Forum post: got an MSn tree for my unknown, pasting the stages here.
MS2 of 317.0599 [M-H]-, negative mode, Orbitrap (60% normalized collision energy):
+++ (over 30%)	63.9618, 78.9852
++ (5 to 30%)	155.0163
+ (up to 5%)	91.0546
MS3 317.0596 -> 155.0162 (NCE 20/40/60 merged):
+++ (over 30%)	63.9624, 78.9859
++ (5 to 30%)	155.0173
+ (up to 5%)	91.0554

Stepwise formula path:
C15H13N2O4S- -(C8H6N2O2)-> C7H7O2S-
Best-fit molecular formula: C15H14N2O4S
Translate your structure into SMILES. c1ccccc1S(=O)(=O)CC(=O)Nc1oc(C)c(C)c1C#N
